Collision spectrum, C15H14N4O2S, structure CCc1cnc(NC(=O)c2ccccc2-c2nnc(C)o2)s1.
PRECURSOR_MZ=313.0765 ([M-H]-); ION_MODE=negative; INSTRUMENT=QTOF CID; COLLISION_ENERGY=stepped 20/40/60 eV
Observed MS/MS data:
+ 0-5% at m/z 256.055.
++ 5-30% at m/z 313.076 [C15H13N4O2S-], 170.036 [C9H4N3O-], 145.041 [C8H5N2O-], 126.025 [C5H6N2S-], 125.018 [C5H5N2S-], 111.002 [C4H3N2S-], 102.034 [C7H4N-].
+++ 30-100% at m/z 271.066 [C13H11N4OS-].
